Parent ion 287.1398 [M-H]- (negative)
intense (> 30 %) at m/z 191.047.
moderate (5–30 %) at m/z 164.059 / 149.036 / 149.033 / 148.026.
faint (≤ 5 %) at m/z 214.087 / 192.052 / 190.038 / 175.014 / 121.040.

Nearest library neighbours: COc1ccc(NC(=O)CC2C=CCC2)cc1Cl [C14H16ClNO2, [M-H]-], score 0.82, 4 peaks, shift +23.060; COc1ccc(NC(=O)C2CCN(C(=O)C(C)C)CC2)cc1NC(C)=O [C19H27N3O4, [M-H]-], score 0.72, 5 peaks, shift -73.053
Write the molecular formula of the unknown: C16H20N2O3
Assigned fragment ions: 191.047 C9H7N2O3-; 190.038 C9H6N2O3-; 164.059 C8H8N2O2-
Known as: N-(5-acetamido-2-methoxyphenyl)cyclohex-3-ene-1-carboxamide
SMILES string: COc1ccc(NC(C)=O)cc1NC(=O)C1CC=CCC1
Which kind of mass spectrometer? Bruker timsTOF Pro 2
Energy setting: 40 eV
CCS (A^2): 173.3
